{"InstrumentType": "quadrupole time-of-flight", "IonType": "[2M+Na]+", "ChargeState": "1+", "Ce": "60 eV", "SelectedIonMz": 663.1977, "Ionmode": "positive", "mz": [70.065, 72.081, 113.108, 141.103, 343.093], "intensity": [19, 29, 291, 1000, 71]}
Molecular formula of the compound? C15H17ClN4O2
Label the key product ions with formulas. 343.093 C15H17ClN4NaO2+, 141.103 C7H13N2O+, 113.108 C6H13N2+
Annotated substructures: lactam, tertiary amine, benzene ring, aryl chloride
Best-matching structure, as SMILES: CN1CCC(N(C)Cc2noc(-c3cccc(Cl)c3)n2)C1=O
Name: 3-({[5-(3-chlorophenyl)-1,2,4-oxadiazol-3-yl]methyl}(methyl)amino)-1-methylpyrrolidin-2-one
